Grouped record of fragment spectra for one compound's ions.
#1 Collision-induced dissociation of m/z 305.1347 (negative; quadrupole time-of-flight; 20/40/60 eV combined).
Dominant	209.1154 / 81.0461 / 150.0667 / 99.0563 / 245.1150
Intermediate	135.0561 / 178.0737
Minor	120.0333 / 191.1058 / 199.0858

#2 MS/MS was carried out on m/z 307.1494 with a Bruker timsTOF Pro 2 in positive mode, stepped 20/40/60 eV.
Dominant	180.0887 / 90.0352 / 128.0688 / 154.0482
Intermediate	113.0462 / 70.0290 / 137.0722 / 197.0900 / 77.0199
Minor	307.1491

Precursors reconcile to 306.1420 from 305.1347 as [M-H]-, 306.1421 from 307.1494 as [M+H]+.
Formula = C11H17F3N6O
Fragments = from the [M-H]- precursor, 245.1150 C11H13N6O-, 209.1154 C8H13N6O-, 178.0737 C7H8N5O-, 99.0563 C4H7N2O-, 81.0461 C4H5N2-
Smiles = N(C)(CCC(F)(F)F)C(=O)NC(C)c1nnnn1C1CC1
